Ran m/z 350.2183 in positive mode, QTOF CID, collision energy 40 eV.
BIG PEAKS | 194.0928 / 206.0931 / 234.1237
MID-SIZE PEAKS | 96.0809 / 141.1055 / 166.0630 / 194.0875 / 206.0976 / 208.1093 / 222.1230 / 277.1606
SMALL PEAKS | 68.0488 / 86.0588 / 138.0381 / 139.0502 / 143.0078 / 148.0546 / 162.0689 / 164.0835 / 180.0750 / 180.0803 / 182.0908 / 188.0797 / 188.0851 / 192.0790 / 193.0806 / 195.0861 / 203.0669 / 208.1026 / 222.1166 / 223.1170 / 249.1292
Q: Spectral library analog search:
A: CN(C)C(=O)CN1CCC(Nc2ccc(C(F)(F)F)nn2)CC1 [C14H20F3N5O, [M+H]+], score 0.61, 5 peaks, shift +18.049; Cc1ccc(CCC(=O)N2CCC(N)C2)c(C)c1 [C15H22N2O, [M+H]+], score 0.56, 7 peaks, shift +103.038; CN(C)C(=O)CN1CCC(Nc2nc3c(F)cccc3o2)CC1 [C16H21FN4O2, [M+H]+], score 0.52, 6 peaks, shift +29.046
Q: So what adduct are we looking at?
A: [M+H]+
Q: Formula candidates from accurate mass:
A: C17H35NO2S2 (+0.3 ppm), C15H29F2N5S (-0.4 ppm), C17H27N5O3 (-1.0 ppm), C17H27F4N3 (-8.8 ppm); 18 CHNOPSFCl formulas within 10 ppm
Q: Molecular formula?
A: C17H27N5O3
Q: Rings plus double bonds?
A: 7
Q: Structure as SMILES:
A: CCOC(=O)c1cnc(N2CCCN(CC(=O)N(C)C)CC2)nc1C
